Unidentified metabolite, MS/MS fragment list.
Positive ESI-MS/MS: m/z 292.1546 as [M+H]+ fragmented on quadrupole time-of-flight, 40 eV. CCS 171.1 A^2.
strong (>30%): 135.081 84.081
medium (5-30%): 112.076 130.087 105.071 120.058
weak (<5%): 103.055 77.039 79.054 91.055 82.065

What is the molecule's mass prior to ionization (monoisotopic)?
291.1471
Which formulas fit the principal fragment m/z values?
135.081 C9H11O+; 112.076 C6H10NO+; 84.081 C5H10N+
Composition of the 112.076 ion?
C6H10NO+
Neutral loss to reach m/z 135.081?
C7H11NO3
Composition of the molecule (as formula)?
C16H21NO4
Groups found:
carboxylic acid, amide, methoxy, benzene ring, pyrrolidine
Structure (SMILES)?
COc1cc(CC(=O)N2CCC(C)(C(=O)O)C2)ccc1C
